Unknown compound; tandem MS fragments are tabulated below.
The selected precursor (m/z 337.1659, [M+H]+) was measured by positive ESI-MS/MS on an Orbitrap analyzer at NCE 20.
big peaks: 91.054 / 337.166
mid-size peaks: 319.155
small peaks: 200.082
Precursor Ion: C19H21N4O2+
Fragments: 319.155 C19H19N4O+, 200.082 C11H10N3O+, 91.054 C7H7+
Diagnostic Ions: 91.054 = benzyl/tropylium
Formula: C19H20N4O2
Rdbe: 12
Groups: amide, benzene ring, pyrazole
Smiles: O=C(Nc1ccn(Cc2ccccc2)n1)c1noc2c1CCCCC2
